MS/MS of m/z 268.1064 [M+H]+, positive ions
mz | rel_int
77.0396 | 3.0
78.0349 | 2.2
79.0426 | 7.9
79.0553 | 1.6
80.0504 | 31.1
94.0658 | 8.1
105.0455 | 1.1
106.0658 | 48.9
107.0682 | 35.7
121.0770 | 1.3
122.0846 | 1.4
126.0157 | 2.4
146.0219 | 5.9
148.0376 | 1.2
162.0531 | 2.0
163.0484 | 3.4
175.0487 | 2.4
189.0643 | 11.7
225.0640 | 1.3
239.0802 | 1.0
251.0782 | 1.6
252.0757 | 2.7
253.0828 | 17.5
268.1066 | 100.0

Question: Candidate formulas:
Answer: C8H18FN5S2 (+1.3 ppm), C13H12F3N3 (+3.0 ppm), C7H14FN5O5 (+4.6 ppm), C8H15F2N5OS (+9.7 ppm); 20 CHNOPSFCl formulas within 10 ppm
Question: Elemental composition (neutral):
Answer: C13H12F3N3
Question: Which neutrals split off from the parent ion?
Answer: CH3 (a methyl radical) to 253.0828
Question: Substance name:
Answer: N-[1-(pyridin-4-yl)ethyl]-5-(trifluoromethyl)pyridin-2-amine
Question: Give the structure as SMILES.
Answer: CC(Nc1ccc(C(F)(F)F)cn1)c1ccncc1
Question: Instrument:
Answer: Bruker timsTOF Pro 2
Question: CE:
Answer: stepped 20/40/60 eV
Question: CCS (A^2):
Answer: 161.7
